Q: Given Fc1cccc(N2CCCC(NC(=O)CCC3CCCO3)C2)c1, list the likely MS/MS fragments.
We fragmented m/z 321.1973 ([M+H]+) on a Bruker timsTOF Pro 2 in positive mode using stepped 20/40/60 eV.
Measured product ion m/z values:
85.0297 7 C4H5O2+
122.0410 10 C7H5FN+
127.0762 19 C7H11O2+
136.0567 6 C8H7FN+
150.0722 12 C9H9FN+
176.0880 9 C11H11FN+
178.1036 84 C11H13FN+
321.1980 100 C18H26FN2O2+
